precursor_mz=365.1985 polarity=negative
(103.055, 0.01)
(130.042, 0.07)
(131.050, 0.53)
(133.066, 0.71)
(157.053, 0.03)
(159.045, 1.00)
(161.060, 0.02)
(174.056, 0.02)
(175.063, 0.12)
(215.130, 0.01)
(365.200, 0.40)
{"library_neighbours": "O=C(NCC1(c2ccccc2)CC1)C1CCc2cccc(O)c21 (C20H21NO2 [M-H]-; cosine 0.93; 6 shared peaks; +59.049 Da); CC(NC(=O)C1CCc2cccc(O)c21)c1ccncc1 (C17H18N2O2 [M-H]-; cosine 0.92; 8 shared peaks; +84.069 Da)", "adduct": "[M-H]-", "neutral_mass": "366.2056", "formula": "C21H26N4O2", "rdbe": "11", "groups": "amide, phenol, tertiary amine, benzene ring, pyridine, piperazine", "smiles": "CN1CCN(c2ncccc2CNC(=O)C2CCc3cccc(O)c32)CC1", "instrument": "Bruker timsTOF Pro 2", "collision_energy": "40 eV", "ccs": "191.8"}
